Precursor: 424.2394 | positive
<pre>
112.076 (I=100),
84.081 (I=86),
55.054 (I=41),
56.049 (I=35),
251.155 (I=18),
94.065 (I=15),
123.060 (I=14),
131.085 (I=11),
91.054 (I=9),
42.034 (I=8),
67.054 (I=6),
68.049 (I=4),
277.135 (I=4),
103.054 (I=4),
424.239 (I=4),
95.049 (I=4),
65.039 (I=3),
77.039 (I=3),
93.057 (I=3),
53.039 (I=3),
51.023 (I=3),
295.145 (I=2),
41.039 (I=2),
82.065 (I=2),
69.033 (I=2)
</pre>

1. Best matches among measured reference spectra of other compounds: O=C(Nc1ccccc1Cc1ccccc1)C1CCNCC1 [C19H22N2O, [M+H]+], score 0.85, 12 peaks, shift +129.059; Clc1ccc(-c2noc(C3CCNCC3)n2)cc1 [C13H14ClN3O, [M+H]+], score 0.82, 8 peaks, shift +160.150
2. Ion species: [M+H]+
3. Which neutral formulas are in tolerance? C18H38N3O4PS (+0.1 ppm), C25H30FN3O2 (-0.2 ppm), C19H35ClF5NO (-1.4 ppm); 35 CHNOPSFCl formulas within 5 ppm
4. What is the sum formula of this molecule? C25H30FN3O2
5. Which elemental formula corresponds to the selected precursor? C25H31FN3O2+
6. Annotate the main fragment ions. 251.155 C14H20FN2O+; 131.085 C10H11+; 123.060 C8H8F+; 112.076 C6H10NO+; 94.065 C6H8N+; 84.081 C5H10N+; 56.049 C3H6N+; 55.054 C4H7+
7. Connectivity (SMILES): Cc1ccc(CNC(=O)C2CCN(C(=O)NC3CC(c4ccccc4)C3)CC2)cc1F
8. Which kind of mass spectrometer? Orbitrap ID-X, MSn scans merged into one pseudo-MS2
9. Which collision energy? NCE 20/30/40/60 merged
